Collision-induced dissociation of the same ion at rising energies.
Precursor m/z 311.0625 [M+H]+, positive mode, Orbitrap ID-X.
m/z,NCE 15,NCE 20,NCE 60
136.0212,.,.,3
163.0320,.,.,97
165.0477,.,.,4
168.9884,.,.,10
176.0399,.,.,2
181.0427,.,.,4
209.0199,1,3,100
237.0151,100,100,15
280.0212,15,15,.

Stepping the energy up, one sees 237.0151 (C10H9N2OS2+) lose its lead to 209.0199 (C9H9N2S2+).
Fragments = 280.0212 C11H10N3O2S2+; 237.0151 C10H9N2OS2+; 209.0199 C9H9N2S2+; 163.0320 C8H7N2S+
Formula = C12H14N4O2S2
Smiles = O=C(NC)NC(=O)CSc1ncnc2sc(C)c(C)c12
